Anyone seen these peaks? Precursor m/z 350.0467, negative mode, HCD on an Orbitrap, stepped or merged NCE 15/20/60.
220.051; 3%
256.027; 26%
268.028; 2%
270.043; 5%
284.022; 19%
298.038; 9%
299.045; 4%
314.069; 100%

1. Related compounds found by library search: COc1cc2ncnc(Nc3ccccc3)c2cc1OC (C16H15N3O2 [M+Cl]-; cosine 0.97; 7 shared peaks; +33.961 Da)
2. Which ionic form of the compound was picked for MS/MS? [M+Cl]-
3. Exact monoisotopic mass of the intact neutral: 315.0775
4. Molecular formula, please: C16H14ClN3O2
5. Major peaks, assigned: 314.069 C16H13ClN3O2-; 298.038 C15H9ClN3O2-; 284.022 C14H7ClN3O2-; 270.043 C14H9ClN3O-; 256.027 C13H7ClN3O-
6. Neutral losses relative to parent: ClH (hydrogen chloride) to 314.069
7. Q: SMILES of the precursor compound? COc1cc2ncnc(Nc3cccc(Cl)c3)c2cc1OC
8. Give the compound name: Tyrphostin
